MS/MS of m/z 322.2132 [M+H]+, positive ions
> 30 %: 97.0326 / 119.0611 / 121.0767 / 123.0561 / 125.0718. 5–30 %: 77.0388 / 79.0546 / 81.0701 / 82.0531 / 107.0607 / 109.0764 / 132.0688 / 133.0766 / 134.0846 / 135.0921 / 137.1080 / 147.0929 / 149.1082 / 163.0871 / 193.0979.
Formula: C17H27N3O3
Smiles: CCn1ccnc1C1OCCC1C(=O)N(C)CC1(O)CCCC1
Instrument: Bruker timsTOF Pro 2
Collision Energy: 60 eV
Ccs: 174.3
